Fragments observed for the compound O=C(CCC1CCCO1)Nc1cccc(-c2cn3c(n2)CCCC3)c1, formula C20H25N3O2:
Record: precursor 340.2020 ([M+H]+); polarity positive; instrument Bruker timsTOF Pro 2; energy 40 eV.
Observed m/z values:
Mass|I(rel)
81.070|6
85.029|11
127.076|9
197.108|4
213.127|7
214.135|100
240.113|6
254.130|6
310.192|5
322.192|8
340.203|21
Ion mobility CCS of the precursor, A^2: 192.9
